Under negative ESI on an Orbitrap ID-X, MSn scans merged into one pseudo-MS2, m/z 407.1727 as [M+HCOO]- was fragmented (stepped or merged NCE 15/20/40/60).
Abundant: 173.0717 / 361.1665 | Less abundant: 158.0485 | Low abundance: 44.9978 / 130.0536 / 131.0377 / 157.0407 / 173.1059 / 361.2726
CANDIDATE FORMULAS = C13H24ClFN8O (-0.2 ppm), C21H22N4O2 (+0.6 ppm), C21H30OS2 (+1.9 ppm), C16H25F3N4S (-1.9 ppm), C16H23ClN8 (+3.0 ppm); 34 CHNOPSFCl formulas within 5 ppm
FORMULA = C21H22N4O2
RDBE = 13
SMILES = c1ccc2c(c1)N(CCNC(=O)Nc1ccc3ccc(=O)n(C)c3c1)CC2
